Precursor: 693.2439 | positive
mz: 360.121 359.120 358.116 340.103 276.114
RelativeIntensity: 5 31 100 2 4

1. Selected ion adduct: [2M+Na]+
2. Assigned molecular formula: C19H17N3O3
3. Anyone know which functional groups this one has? amide, methoxy, benzene ring, pyridine
4. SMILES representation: COc1ccc(NC(C)=O)c(NC(=O)c2cccc3cccnc23)c1
5. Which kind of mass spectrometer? Bruker timsTOF Pro 2
6. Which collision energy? 60 eV
7. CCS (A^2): 255.2
